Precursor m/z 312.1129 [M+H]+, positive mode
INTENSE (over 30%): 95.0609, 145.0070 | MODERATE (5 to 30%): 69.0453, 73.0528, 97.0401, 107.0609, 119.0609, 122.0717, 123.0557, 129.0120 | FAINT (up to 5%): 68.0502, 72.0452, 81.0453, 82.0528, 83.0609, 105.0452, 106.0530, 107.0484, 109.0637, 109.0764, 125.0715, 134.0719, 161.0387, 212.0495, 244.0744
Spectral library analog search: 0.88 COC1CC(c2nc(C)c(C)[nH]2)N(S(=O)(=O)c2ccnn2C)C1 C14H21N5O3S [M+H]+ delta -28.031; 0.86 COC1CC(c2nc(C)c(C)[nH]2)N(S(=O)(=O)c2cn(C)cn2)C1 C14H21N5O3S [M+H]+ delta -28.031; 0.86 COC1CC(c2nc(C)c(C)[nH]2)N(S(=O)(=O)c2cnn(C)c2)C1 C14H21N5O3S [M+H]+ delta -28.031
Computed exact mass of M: 311.1052
Predicted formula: C12H17N5O3S
Can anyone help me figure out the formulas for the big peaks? 145.0070 C4H5N2O2S+, 129.0120 C4H5N2OS+, 123.0557 C6H7N2O+, 122.0717 C6H8N3+, 119.0609 C7H7N2+, 107.0609 C6H7N2+, 95.0609 C5H7N2+, 69.0453 C3H5N2+
SMILES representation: COC1CC(c2ncc[nH]2)N(S(=O)(=O)c2ccnn2C)C1
Which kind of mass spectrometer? Bruker timsTOF Pro 2
Collision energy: 40 eV
CCS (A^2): 164.6
